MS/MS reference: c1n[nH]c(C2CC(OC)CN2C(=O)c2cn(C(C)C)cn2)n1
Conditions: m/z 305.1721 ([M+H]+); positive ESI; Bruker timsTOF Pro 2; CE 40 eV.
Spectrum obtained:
95.024, 1000; 98.097, 66; 109.029, 55; 129.066, 23; 137.071, 849; 183.114, 28
